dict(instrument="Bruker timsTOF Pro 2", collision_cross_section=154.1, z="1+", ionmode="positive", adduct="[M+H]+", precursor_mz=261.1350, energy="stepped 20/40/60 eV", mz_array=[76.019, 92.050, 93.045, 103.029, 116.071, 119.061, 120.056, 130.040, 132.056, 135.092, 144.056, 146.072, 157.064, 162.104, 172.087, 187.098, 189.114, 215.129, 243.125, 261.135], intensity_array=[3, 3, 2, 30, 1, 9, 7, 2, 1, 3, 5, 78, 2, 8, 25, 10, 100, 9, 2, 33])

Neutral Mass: 260.1273
Formula: C13H16N4O2
Rdbe: 8
Groups: amide, alcohol, nitrile, pyridine, piperazine
Smiles: CC(O)C(=O)N1CCN(c2cccc(C#N)n2)CC1
